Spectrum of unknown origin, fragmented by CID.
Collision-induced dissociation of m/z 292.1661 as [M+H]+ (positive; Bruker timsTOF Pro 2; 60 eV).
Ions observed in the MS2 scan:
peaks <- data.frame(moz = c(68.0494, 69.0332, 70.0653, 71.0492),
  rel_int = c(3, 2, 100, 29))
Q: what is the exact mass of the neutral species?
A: 291.1583
Q: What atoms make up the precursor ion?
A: C15H22N3O3+
Q: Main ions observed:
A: 71.0492 C4H7O+, 70.0653 C4H8N+, 68.0494 C4H6N+
Q: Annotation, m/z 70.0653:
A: C4H8N+
Q: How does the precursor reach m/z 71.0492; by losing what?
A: C11H15N3O2
Q: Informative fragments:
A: 70.0653 = pyrrolinium (proline/pyrrolidine immonium)
Q: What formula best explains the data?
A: C15H21N3O3
Q: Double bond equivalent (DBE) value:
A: 7
Q: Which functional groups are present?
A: amide, pyrrolidine
Q: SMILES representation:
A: O=C(CC1CCCO1)N1CCCC1c1noc(C2CC2)n1
